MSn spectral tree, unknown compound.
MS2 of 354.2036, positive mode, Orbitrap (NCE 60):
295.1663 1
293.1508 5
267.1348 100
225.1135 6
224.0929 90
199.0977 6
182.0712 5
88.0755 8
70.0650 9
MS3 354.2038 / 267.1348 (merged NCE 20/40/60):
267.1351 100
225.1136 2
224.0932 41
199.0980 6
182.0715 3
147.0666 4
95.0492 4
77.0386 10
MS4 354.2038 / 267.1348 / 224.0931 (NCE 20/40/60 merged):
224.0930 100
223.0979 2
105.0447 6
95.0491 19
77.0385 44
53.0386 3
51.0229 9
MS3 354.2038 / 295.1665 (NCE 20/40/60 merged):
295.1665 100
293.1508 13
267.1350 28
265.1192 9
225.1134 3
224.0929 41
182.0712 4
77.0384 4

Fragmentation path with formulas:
C18H24N7O+, minus C4H9NO gives C14H15N6+, minus C2H5N gives C12H10N5+
C18H24N7O+, minus C2H5NO gives C16H19N6+
- Ion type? [M+H]+
- Which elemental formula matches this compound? C18H23N7O
- Translate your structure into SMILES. Cn1ncc2c(Nc3ccccc3)nc(N3CCN(CCO)CC3)nc21
